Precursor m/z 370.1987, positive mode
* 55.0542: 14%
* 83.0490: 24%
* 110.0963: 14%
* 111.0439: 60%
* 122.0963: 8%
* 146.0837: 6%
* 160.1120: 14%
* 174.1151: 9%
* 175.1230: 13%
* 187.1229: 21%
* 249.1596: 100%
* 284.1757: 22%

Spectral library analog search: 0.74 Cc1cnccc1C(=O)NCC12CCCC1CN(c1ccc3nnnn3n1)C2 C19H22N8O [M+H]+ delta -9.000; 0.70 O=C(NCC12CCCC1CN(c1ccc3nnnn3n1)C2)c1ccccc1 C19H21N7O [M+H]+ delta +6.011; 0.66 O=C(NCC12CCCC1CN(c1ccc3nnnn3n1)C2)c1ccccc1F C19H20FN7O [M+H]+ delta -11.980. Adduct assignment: [M+H]+. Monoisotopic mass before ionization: 369.1913. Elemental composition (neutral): C18H23N7O2. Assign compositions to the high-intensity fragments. 249.1596 C14H21N2O2+, 187.1229 C12H15N2+, 175.1230 C11H15N2+, 160.1120 C11H14N+, 111.0439 C6H7O2+, 110.0963 C7H12N+, 83.0490 C5H7O+, 55.0542 C4H7+. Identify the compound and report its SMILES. O=C(NCC12CCCC1CN(c1ccc3nnnn3n1)C2)C1=CCOCC1. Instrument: Orbitrap ID-X. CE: NCE 30%.
